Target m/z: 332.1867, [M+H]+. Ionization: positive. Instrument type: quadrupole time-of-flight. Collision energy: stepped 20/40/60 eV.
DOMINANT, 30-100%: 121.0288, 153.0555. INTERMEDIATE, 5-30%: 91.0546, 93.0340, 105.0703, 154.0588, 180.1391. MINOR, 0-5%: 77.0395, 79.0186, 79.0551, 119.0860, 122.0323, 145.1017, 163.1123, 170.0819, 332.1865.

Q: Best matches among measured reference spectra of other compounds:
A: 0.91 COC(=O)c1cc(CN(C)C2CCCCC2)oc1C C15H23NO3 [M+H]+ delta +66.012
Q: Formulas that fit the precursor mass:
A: C10H27FN5O4P (+2.9 ppm), C19H25NO4 (+3.2 ppm), C13H27F2NO6 (-3.7 ppm), C13H26N5O3P (+6.3 ppm), C16H29NO4S (-7.0 ppm); 27 CHNOPSFCl formulas within 10 ppm
Q: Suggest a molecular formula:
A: C19H25NO4
Q: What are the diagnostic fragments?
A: 91.0546 = benzyl/tropylium
Q: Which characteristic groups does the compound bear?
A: ester; alcohol; methoxy; secondary amine; benzene ring; furan
Q: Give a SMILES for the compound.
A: COC(=O)c1cc(CNC(c2ccccc2)C(C)(C)CO)oc1C
